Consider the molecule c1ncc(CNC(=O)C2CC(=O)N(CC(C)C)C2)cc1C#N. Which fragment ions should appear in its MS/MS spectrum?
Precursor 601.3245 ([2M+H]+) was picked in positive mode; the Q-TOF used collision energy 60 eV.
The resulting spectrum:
* 84.045: 0.15
* 86.097: 1.00
* 117.045: 0.04
* 134.073: 0.11
* 140.108: 0.06
* 216.078: 0.18
* 245.104: 0.27
* 301.165: 0.37
